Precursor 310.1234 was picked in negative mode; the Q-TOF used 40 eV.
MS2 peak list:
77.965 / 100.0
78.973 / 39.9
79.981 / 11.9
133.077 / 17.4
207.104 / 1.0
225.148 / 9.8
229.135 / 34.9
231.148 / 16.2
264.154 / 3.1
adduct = [M-H]-
formula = C14H21N3O3S
smiles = CCC(CC)C(=O)Nc1ccc2c(c1)N(S(N)(=O)=O)CC2
